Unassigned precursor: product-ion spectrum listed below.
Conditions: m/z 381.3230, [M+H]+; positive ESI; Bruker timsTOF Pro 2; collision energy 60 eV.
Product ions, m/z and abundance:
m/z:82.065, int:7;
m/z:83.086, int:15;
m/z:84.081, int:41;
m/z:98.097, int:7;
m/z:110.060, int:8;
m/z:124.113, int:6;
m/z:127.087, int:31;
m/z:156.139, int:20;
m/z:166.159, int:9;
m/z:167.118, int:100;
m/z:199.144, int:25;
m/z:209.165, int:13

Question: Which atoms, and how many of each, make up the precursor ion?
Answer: C21H41N4O2+
Question: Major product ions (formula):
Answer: 199.144 C10H19N2O2+; 167.118 C9H15N2O+; 156.139 C9H18NO+; 127.087 C6H11N2O+; 84.081 C5H10N+
Question: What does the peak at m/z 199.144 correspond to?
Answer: C10H19N2O2+
Question: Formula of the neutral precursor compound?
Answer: C21H40N4O2
Question: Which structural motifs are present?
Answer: methoxy, tertiary amine, urea, piperidine
Question: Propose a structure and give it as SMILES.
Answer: COCCN1CCC(CNC(=O)NC2CCN(C3CCCCC3)CC2)CC1
